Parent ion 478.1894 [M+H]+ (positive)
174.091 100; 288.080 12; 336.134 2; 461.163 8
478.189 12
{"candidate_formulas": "C19H29ClF5N3O3 (+0.8 ppm), C25H30ClF2N3S (+0.9 ppm), C26H20FN9 (-0.9 ppm), C17H34ClF2N5O2S2 (+2.2 ppm), C25H27N5O3S (-2.8 ppm); 120 CHNOPSFCl formulas within 5 ppm", "formula": "C25H27N5O3S", "precursor_ion": "C25H28N5O3S+", "fragments": "461.163 C25H25N4O3S+; 288.080 C14H14N3O2S+; 174.091 C11H12NO+", "groups": "amide; methoxy; benzene ring; indole", "smiles": "COc1ccc2[nH]cc(CCNC(=O)c3cccc(NC(=O)c4nnc(CC(C)C)s4)c3)c2c1", "name": "N-(3-{[2-(5-METHOXY-1H-INDOL-3-YL)ETHYL]CARBAMOYL}PHENYL)-5-(2-METHYLPROPYL)-1,3,4-THIADIAZOLE-2-CARBOXAMIDE", "instrument": "Orbitrap ID-X", "collision_energy": "20% (normalized)"}
